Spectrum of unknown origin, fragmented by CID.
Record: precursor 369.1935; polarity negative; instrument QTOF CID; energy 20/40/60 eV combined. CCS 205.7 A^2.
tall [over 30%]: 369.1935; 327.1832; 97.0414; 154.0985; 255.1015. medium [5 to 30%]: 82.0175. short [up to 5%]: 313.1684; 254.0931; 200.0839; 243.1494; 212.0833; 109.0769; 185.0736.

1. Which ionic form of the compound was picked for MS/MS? [M-H]-
2. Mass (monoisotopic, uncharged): 370.2005
3. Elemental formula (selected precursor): C20H25N4O3-
4. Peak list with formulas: 327.1832 C18H23N4O2-, 313.1684 C17H21N4O2-, 254.0931 C14H12N3O2-, 243.1494 C15H19N2O-, 200.0839 C11H10N3O-, 154.0985 C7H12N3O-, 97.0414 C4H5N2O-, 82.0175 C3H2N2O-
5. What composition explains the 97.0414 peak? C4H5N2O-
6. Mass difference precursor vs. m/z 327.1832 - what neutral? C2H2O
7. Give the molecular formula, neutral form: C20H26N4O3
8. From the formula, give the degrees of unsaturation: 10
9. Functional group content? amide; lactam; aniline nitrogen; benzene ring
10. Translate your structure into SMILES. CCCCC(Nc1ccc2c(c1)CCCC(=O)N2)C(=O)Nc1cc(C)on1
